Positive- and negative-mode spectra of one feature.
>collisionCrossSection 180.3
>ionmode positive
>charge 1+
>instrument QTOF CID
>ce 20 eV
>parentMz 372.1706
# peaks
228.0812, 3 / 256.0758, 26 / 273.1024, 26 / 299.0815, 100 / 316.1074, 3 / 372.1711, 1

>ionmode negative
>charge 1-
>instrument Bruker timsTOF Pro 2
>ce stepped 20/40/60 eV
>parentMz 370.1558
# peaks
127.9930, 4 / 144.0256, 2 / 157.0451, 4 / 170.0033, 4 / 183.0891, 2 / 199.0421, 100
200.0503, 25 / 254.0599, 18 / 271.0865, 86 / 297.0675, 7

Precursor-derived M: 371.1633 from 372.1706 as [M+H]+, 371.1631 from 370.1558 as [M-H]-.
- From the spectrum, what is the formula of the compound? C15H25N5O4S
- Peak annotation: from the [M-H]- precursor, 297.0675 C11H13N4O4S-; 271.0865 C10H15N4O3S-; 254.0599 C10H12N3O3S-; 170.0033 C5H4N3O2S-; 157.0451 C6H9N2OS-
- Please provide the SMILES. CC(Sc1n[nH]c(=O)n1CC1CCCO1)C(=O)NC(=O)NC(C)(C)C
